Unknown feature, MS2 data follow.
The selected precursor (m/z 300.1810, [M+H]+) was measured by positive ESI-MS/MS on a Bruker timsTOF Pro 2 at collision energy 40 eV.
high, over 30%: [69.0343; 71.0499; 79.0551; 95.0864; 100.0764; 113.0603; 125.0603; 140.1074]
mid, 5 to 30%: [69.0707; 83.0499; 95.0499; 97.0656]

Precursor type [M+H]+; M(neutral) = 300.1810 - 1.0073 = 299.1737 Da.
Q: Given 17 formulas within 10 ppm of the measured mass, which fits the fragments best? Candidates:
C15H25NO5 +1.5 ppm, 100%
C13H22FN5O2 -6.8 ppm, 100%
C14H26N3O2P -8.5 ppm, 100%
Rather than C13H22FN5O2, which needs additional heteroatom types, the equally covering C15H25NO5 is selected (+1.5 ppm, RDBE 4).
Fragment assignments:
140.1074 C8H14NO+, loss of C7H12O4
125.0603 C7H9O2+, loss of C8H17NO3
113.0603 C6H9O2+, loss of C9H17NO3
100.0764 C5H10NO+, loss of C10H16O4
95.0864 C7H11+, loss of C8H15NO5
71.0499 C4H7O+, loss of C11H19NO4
69.0343 C4H5O+, loss of C11H21NO4
Structure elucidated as CC(C)C1OCCC1C(=O)NC1(CC(=O)O)CCOCC1; its formula is C15H25NO5.
